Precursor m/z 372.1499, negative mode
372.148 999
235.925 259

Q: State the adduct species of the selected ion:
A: [M+Cl]-
Q: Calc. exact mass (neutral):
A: 337.1802
Q: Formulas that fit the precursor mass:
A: C17H24FN3O3 (+1.0 ppm), C14H25F2N3O4 (-2.4 ppm), C20H23N3O2 (+4.4 ppm); 15 CHNOPSFCl formulas within 5 ppm
Q: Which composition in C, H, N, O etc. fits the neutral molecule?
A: C17H24FN3O3
Q: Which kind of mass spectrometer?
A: Orbitrap ID-X
Q: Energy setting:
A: NCE 15/20/60 merged
